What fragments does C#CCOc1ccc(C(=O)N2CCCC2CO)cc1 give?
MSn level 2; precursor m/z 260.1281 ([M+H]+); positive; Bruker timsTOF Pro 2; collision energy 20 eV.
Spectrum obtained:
w [≤ 5 %]: 103.0548 [C8H7+]	131.0496 [C9H7O+]
m [5–30 %]: 84.0811 [C5H10N+]	260.1287 [C15H18NO3+]
s [> 30 %]: 159.0449 [C10H7O2+]
CCS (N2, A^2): 161.8
